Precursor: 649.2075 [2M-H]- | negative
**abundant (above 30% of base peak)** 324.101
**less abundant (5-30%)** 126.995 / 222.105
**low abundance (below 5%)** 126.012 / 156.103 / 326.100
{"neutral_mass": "325.1081", "formula": "C16H20ClNO4", "fragments": "324.101 C16H19ClNO4-, 222.105 C13H17ClN-, 126.995 C6H4ClO-", "smiles": "O=C(O)CC1CCCN(C(=O)COc2ccc(Cl)cc2)CC1", "instrument": "Bruker timsTOF Pro 2", "collision_energy": "stepped 20/40/60 eV", "ccs": "246.9"}
